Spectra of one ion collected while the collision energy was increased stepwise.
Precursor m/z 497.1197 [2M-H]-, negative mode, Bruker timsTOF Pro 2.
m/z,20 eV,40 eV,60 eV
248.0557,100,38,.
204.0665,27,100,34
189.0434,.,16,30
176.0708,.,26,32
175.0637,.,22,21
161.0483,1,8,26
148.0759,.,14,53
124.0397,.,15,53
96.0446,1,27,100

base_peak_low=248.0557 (C12H10NO5-); base_peak_high=96.0446 (C5H6NO-)
{"fragments": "248.0557 C12H10NO5-; 204.0665 C11H10NO3-; 176.0708 C10H10NO2-; 175.0637 C10H9NO2-; 161.0483 C9H7NO2-; 148.0759 C9H10NO-; 124.0397 C6H6NO2-; 96.0446 C5H6NO-", "formula": "C12H11NO5", "smiles": "OC(=O)c1ccc(CNC(=O)c2ccoc2C)o1"}
